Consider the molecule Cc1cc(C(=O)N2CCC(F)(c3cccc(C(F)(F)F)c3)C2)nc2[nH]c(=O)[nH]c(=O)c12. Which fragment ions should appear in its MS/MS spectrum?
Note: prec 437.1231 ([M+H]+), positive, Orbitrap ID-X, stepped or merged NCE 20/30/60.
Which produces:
133.040 : 7.0%
148.051 : 2.6% C7H6N3O+
151.050 : 2.3%
165.051 : 2.2% C10H7F2+
176.045 : 9.2% C8H6N3O2+
177.051 : 3.9% C11H7F2+
185.057 : 2.2% C10H8F3+
186.030 : 18.7% C9H4N3O2+
204.040 : 100.0% C9H6N3O3+
212.068 : 2.1% C11H9F3N+
214.084 : 83.9% C11H11F3N+
222.051 : 2.3%
417.117 : 10.4% C20H16F3N4O3+
